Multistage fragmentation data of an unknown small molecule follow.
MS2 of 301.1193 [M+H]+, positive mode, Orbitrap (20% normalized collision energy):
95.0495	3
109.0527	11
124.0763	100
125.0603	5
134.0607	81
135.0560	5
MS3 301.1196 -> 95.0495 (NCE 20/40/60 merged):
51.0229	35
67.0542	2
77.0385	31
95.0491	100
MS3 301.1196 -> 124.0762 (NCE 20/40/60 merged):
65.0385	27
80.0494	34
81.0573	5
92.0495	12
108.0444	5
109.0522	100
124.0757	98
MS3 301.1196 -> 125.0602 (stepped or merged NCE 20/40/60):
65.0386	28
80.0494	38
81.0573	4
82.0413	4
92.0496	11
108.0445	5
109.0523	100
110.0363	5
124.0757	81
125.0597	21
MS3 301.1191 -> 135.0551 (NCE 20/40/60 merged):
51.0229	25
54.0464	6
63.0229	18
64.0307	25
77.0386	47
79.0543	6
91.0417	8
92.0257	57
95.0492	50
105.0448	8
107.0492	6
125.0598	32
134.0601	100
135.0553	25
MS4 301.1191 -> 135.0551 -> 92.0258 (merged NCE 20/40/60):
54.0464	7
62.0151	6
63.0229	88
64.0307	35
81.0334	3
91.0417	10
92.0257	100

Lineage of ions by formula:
C16H17N2O4+ -(C10H10N2O3)-> C6H7O+
C16H17N2O4+ -(C9H7NO3)-> C7H10NO+
C16H17N2O4+ -(C9H10O3)-> C7H7N2O+ -(CH3N2)-> C6H4O+
FORMULA	C16H16N2O4
SMILES	COc1ccc(C=NOC(=O)Nc2ccccc2OC)cc1
